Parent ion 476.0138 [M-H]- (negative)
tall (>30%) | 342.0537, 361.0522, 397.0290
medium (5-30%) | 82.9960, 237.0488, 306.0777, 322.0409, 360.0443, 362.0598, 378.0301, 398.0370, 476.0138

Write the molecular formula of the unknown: C20H14Cl2FN5O2S
Report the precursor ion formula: C20H13Cl2FN5O2S-
Compound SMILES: CS(=O)(=O)Nc1cc(-c2ccc3ncnc(Nc4ccc(F)c(Cl)c4)c3c2)cnc1Cl
Instrument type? Orbitrap ID-X
Energy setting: NCE 45%
